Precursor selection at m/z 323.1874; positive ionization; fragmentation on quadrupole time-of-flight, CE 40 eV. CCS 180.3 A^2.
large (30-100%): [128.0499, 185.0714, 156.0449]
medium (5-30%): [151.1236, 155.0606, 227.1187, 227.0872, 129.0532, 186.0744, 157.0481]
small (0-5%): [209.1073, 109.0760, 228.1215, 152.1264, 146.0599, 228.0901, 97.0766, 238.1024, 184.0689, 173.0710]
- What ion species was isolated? [M+H]+
- Molecular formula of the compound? C19H22N4O
- Annotation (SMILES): Cc1cc(C)n(CC(C)CNC(=O)c2ccc3ccccc3n2)n1
